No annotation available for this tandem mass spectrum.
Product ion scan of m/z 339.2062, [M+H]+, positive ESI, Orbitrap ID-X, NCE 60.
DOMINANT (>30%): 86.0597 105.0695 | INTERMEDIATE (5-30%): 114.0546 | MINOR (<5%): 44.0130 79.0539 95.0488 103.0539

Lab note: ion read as [M+H]+, so M = 339.2062 - 1.0073 = 338.1989 Da.
Of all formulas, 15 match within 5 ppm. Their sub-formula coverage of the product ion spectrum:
C16H27ClN6 +1.0 ppm, 67%
C21H26N2O2 -1.5 ppm, 100%
C14H23FN8O +3.1 ppm, 90%
C14H26N8S -3.5 ppm, 67%
C18H27FN2O3 -4.9 ppm, 100%
Equal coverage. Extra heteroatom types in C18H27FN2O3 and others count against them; C21H26N2O2 stands (-1.5 ppm, RDBE 10).
Consistent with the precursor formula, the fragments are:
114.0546 C5H8NO2+, loss of C16H19N
105.0695 C8H9+, loss of C13H18N2O2
86.0597 C4H8NO+, loss of C17H19NO
79.0539 C6H7+, loss of C15H20N2O2
The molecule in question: N,N'-bis(1-phenylethyl)pentanediamide (C21H26N2O2), SMILES CC(NC(=O)CCCC(=O)NC(C)c1ccccc1)c1ccccc1.
